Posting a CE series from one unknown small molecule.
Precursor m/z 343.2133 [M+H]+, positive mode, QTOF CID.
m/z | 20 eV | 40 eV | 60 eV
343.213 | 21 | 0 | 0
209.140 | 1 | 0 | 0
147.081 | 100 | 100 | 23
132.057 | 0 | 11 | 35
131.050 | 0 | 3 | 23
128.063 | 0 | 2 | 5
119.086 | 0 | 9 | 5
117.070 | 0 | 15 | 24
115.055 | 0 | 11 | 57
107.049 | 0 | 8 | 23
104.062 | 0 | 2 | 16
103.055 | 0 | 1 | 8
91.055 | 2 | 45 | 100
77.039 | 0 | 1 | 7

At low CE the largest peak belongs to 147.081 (C10H11O+); by high CE, 91.055 (C7H7+) is largest.
Dominant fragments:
147.081 C10H11O+, 132.057 C7H6N3+, 131.050 C9H7O+, 117.070 C9H9+, 115.055 C9H7+, 107.049 C7H7O+, 104.062 C8H8+, 91.055 C7H7+
What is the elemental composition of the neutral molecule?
C19H26N4O2
2D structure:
COc1ccccc1C=CCN1CCCC(O)(Cc2nncn2C)C1
What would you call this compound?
1-[3-(2-methoxyphenyl)prop-2-en-1-yl]-3-[(4-methyl-4H-1,2,4-triazol-3-yl)methyl]piperidin-3-ol
